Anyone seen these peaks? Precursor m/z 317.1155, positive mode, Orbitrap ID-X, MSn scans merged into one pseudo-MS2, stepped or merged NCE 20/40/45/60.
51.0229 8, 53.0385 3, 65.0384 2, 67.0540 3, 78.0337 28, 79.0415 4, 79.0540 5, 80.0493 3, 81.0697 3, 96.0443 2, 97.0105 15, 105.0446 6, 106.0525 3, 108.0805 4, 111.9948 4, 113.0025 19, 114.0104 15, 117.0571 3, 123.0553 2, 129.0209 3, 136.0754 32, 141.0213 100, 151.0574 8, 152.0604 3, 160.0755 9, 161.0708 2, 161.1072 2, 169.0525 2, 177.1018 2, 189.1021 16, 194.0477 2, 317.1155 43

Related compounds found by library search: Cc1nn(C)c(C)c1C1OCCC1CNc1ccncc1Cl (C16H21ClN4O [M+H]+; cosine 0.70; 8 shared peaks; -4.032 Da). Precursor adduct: [M+H]+. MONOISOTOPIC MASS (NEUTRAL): 316.1091. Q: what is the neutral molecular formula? C16H17ClN4O. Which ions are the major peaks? 189.1021 C11H13N2O+; 160.0755 C10H10NO+; 141.0213 C6H6ClN2+; 114.0104 C5H5ClN+; 78.0337 C5H4N+. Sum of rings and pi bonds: 10. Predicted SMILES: O=c1cc2c(nn1CC1CN(c3ccncc3Cl)C1)CCC2.
